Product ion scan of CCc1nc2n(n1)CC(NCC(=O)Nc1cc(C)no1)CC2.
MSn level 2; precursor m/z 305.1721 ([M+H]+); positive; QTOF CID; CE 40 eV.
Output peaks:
150.103 <100>
179.130 <47>
124.087 <20>
152.119 <7>
82.030 <7>
225.135 <6>
206.141 <6>
148.088 <6>
95.061 <5>
99.056 <5>
112.087 <5>
98.072 <4>
CCS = 168.2
